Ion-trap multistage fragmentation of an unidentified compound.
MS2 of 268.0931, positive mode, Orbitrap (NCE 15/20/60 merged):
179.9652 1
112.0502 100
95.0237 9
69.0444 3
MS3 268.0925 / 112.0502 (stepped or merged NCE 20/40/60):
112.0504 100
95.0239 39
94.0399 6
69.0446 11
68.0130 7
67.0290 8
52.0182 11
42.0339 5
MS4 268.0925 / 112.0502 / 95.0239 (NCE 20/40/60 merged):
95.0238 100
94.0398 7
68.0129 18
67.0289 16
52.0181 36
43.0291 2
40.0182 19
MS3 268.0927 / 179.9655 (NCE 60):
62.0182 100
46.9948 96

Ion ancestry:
C11H14N3O5+, minus C7H8O4 gives C4H6N3O+, minus H3N gives C4H3N2O+
Adduct: [M+H]+
Formula: C11H13N3O5
Class: Pyrimidine nucleosides
Smiles: c1(N)ccn(C2OC(CO)C(O)(C#C)C2O)c(=O)n1
Name: ethynylcytidine
